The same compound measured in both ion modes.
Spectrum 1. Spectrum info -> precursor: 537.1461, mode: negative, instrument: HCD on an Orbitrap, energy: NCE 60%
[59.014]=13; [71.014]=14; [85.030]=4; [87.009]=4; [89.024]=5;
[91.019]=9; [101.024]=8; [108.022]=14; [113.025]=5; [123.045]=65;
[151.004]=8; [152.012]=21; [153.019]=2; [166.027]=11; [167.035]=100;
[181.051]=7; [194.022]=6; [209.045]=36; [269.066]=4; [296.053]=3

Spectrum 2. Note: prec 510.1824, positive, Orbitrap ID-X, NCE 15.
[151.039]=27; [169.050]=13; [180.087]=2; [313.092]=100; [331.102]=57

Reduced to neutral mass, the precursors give 492.1479 from 537.1461 as [M+HCOO]-, 492.1486 from 510.1824 as [M+NH4]+.
{"formula": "C20H28O14", "fragments": "from the [M+NH4]+ precursor, 331.102 C14H19O9+; 313.092 C14H17O8+; 169.050 C8H9O4+; 151.039 C8H7O3+", "class": "Tannins / Hydrolyzable tannins", "smiles": "OC1C(OC2(CO)OC(CO)C(O)C2O)OC(COC(=O)c2ccc(O)c(OC)c2)C(O)C1O", "name": "6-O-Vanilloylsucrose"}
